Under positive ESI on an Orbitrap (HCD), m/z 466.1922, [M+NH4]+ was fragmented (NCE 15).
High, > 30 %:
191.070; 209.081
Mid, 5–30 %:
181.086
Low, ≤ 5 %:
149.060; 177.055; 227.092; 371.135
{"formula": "C19H28O12", "groups": "ester; alcohol; methoxy; glycoside", "smiles": "COC(=O)C1=COC(OC2OC(CO)C(O)C(O)C2O)C2C1C(O)CC2(C)OC(C)=O"}
